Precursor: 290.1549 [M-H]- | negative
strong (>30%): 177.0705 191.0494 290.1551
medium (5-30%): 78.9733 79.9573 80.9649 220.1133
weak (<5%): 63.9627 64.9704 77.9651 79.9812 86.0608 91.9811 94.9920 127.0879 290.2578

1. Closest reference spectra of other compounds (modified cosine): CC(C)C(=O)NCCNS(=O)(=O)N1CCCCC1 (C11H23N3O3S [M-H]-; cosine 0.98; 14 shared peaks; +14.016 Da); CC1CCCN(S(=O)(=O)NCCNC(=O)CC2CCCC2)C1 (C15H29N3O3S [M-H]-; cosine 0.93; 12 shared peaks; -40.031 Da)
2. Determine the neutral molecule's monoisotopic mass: 291.1617
3. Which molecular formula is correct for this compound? C12H25N3O3S
4. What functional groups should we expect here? amide, sulfonamide
5. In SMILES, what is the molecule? CC(C)C(=O)NCCNS(=O)(=O)N1CCCCCC1
6. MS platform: Bruker timsTOF Pro 2
7. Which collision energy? 20/40/60 eV combined
8. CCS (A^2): 171.3
